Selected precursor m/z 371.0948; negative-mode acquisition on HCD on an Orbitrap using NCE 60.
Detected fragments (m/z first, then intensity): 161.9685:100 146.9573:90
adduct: [M+Cl]-
candidate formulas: C15H20N4O3S (-0.6 ppm), C10H21ClN8OS (+1.9 ppm), C15H23ClF2N2S (+4.6 ppm); 31 CHNOPSFCl formulas within 5 ppm
formula: C15H20N4O3S
